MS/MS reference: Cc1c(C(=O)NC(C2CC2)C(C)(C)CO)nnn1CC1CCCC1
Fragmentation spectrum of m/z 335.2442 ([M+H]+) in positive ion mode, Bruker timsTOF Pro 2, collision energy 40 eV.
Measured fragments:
strong (>30%): 83.0862 [C6H11+] 192.1140 [C10H14N3O+]
medium (5-30%): 81.0708 [C6H9+] 109.1020 [C8H13+] 124.1128 [C8H14N+] 136.1132 [C9H14N+] 209.1407 [C10H17N4O+] 210.1241 [C10H16N3O2+]
